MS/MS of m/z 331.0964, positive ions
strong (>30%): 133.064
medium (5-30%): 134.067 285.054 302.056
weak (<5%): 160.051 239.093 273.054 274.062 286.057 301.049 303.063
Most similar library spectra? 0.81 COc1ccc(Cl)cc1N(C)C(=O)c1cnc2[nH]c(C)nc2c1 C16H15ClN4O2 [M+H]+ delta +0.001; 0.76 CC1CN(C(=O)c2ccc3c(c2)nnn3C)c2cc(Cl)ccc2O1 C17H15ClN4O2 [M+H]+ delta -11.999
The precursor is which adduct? [M+H]+
Formula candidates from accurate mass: C10H19FN2O7S (-1.7 ppm), C16H15ClN4O2 (+2.3 ppm), C9H17F2N4O5P (-4.1 ppm), C11H21ClFN2O4P (-6.1 ppm), C9H11F5N6O2 (+8.4 ppm); 84 CHNOPSFCl formulas within 10 ppm
What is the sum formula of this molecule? C16H15ClN4O2
Deduce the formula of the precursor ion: C16H16ClN4O2+
Major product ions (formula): 302.056 C14H11ClN4O2+, 301.049 C14H10ClN4O2+, 285.054 C14H10ClN4O+
What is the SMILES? CCOc1c(Cl)cccc1NC(=O)c1cnc2[nH]c(C)nc2c1
What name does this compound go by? N-(3-chloro-2-ethoxyphenyl)-2-methyl-3H-imidazo[4,5-b]pyridine-6-carboxamide
Which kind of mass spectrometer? Bruker timsTOF Pro 2
Which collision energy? 40 eV
Collision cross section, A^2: 177.5
